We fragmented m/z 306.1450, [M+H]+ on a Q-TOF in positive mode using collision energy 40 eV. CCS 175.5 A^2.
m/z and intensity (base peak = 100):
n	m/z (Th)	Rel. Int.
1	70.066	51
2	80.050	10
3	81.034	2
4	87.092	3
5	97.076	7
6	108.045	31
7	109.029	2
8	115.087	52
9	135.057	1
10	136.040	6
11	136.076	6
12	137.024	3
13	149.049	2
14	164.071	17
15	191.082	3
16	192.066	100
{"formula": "C15H19N3O4", "smiles": "CCC(=O)Nc1ccc(O)c(C(=O)NC2CCCNC2=O)c1", "name": "2-hydroxy-N-(2-oxopiperidin-3-yl)-5-propanamidobenzamide"}
